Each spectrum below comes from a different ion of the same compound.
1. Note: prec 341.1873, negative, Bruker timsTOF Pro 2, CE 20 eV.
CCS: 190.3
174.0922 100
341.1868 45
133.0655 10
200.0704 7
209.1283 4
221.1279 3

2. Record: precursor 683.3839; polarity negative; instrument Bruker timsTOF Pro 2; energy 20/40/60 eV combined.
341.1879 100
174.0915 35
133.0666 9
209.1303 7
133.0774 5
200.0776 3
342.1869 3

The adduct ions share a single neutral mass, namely 342.1946 from 341.1873 as [M-H]-, 342.1956 from 683.3839 as [2M-H]-.
Question: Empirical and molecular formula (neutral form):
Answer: C20H26N2O3
Question: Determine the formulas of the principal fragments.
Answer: from the [M-H]- precursor, 209.1283 C11H17N2O2-; 200.0704 C12H10NO2-; 174.0922 C11H12NO-; 133.0655 C9H9O-
Question: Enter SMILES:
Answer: Cc1c(C(C)NC(=O)NC2CCCC3OCCC23)oc2ccccc12
